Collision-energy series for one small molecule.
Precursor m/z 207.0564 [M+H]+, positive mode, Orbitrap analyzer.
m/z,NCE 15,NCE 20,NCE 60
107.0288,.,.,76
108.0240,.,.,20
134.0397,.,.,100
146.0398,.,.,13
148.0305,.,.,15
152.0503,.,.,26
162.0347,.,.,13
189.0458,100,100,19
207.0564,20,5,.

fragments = 189.0458 C10H6FN2O+; 146.0398 C9H5FN+; 107.0288 C7H4F+
formula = C10H7FN2O2
smiles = O=C(O)c1cc(F)ccc1-n1cccn1
name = 5-FLUORO-2-(1H-PYRAZOL-1-YL)BENZOIC ACID
